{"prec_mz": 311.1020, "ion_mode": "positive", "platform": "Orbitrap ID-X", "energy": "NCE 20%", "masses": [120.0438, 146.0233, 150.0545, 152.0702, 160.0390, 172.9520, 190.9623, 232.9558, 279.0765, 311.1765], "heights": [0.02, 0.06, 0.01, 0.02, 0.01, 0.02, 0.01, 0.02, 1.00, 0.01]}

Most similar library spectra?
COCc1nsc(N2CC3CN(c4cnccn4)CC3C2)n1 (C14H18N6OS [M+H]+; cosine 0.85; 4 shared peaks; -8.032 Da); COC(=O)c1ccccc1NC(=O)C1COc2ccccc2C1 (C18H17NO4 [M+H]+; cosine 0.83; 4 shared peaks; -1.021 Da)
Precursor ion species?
[M+H]+
Composition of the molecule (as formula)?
C17H14N2O4
Major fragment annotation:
279.0765 C16H11N2O3+, 146.0233 C8H4NO2+
Structural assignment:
COC(=O)c1ccccc1NC(=O)Cc1noc2ccccc12
